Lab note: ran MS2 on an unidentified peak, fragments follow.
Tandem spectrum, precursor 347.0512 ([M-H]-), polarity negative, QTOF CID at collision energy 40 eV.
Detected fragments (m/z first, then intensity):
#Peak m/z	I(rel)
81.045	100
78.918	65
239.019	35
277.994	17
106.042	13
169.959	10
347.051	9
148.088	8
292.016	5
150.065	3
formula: C15H17BrN4O
smiles: Cc1nc(C(=O)N2CCN(c3cccc(Br)c3)CC2)c[nH]1
